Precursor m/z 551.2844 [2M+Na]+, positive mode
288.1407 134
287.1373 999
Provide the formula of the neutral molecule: C14H20N2O3. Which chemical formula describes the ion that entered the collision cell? C28H40N4NaO6+. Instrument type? Bruker timsTOF Pro 2. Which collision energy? 20 eV. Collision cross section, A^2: 226.3.
